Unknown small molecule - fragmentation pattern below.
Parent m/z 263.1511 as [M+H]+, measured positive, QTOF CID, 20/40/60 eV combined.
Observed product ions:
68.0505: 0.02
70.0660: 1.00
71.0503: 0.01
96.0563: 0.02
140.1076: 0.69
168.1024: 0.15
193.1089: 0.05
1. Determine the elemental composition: C13H18N4O2
2. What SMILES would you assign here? CCCC(=O)N1CCCC1C(=O)Nc1cnccn1
